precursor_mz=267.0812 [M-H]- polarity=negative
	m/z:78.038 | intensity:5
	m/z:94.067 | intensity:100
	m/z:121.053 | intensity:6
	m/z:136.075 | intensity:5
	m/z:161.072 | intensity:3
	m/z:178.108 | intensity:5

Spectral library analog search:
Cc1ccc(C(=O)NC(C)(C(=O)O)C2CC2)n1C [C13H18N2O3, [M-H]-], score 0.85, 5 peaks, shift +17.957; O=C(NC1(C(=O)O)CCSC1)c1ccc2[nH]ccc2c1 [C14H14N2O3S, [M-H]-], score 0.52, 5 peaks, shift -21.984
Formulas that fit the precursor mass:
C12H16N2O3S (+1.2 ppm), C12H14ClFN4 (-2.3 ppm), C15H12F4 (+3.6 ppm), C10H21O4PS (-5.0 ppm), C17H13FO2 (-5.5 ppm); 29 CHNOPSFCl formulas within 10 ppm
Provide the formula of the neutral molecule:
C12H16N2O3S
What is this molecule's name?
3-(1,5-dimethyl-1H-pyrrole-2-amido)thiolane-3-carboxylic acid
Molecular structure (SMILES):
Cc1ccc(C(=O)NC2(C(=O)O)CCSC2)n1C
Instrument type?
Bruker timsTOF Pro 2
Energy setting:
60 eV
Collision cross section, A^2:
166.9
